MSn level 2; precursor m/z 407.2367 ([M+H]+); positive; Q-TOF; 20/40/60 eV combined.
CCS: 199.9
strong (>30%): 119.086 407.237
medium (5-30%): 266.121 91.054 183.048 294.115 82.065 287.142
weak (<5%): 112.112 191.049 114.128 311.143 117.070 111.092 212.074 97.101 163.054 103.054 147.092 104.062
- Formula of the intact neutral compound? C22H34N2O3S
- Peak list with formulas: 266.121 C14H20NO2S+, 183.048 C9H11O2S+, 119.086 C9H11+
- Structure, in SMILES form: Cc1cc(C)c(S(=O)(=O)N2CCC(C(=O)NC3CCCCCC3)CC2)c(C)c1
